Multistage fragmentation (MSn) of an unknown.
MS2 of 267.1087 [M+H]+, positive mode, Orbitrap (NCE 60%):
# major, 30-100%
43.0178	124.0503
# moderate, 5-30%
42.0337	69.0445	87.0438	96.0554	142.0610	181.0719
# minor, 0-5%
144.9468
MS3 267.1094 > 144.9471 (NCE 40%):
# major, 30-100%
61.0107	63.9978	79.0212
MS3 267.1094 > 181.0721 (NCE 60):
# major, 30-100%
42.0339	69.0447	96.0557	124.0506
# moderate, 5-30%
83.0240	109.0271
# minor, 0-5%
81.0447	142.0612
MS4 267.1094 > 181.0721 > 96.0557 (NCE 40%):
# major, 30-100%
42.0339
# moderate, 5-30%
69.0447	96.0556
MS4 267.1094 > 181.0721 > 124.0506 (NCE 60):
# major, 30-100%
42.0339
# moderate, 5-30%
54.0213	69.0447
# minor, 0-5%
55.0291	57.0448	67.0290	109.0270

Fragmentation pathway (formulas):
C11H15N4O4+ -(C4H6O2)-> C7H9N4O2+ -(C2H3NO)-> C5H6N3O+
FORMULA	C11H14N4O4
CLASS	Imidazopyrimidines / Purines and purine derivatives
NAME	Doxofylline
SMILES	Cn1c(=O)c2c(ncn2CC2OCCO2)n(C)c1=O
